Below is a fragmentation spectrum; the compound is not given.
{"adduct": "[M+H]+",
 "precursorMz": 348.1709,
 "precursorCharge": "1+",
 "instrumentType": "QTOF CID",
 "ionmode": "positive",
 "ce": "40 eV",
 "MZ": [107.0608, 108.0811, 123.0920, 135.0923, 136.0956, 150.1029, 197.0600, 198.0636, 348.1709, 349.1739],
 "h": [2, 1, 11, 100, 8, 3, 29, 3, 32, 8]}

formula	C21H21N3O2
smiles	c1cccc(Oc2ccccc2C(=O)NCc2cnc3n2CCCC3)c1
